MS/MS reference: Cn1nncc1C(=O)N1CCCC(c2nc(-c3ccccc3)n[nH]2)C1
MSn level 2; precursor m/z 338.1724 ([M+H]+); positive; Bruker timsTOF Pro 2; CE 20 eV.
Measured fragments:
229.145 49% | 241.146 20% | 255.124 24% | 279.124 10% | 310.166 100% | 338.173 62%
CCS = 179.2
